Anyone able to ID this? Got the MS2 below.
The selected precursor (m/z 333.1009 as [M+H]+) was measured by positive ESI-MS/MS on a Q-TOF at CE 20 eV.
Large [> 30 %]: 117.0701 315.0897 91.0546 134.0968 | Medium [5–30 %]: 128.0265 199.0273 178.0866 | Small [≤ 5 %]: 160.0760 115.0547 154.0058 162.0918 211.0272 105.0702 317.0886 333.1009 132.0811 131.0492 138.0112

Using [M+H]+, the arithmetic 333.1009 - 1.0073 gives 332.0936 Da for M.
10 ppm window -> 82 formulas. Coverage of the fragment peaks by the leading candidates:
C12H14F2N4O5 +1.2 ppm, 99%
C15H16N4O3S -2.1 ppm, 99%
C17H17ClN2O3 +2.6 ppm, 99%
No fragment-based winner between C17H17ClN2O3 and C12H14F2N4O5; C17H17ClN2O3 is assigned (+2.6 ppm, RDBE 10).
MS2 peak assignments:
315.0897 C17H16ClN2O2+, loss of water (H2O)
199.0273 C8H8ClN2O2+, loss of C9H10O
178.0866 C10H12NO2+, loss of C7H6ClNO
134.0968 C9H12N+, loss of C8H6ClNO3
128.0265 C6H7ClN+, loss of C11H11NO3
117.0701 C9H9+, loss of C8H9ClN2O3
91.0546 C7H7+, loss of C10H11ClN2O3; benzyl/tropylium
Likely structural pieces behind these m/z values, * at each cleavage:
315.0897 *CC(Cc1ccccc1)NC(=O)C(=O)Nc1cccc(Cl)c1
199.0273 *NC(=O)C(=O)Nc1cccc(Cl)c1
178.0866 *C(=O)NC(CO)Cc1ccccc1
134.0968 *CC(Cc1ccccc1)N*
We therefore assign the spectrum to O=C(Nc1cccc(Cl)c1)C(=O)NC(CO)Cc1ccccc1, a compound of formula C17H17ClN2O3.
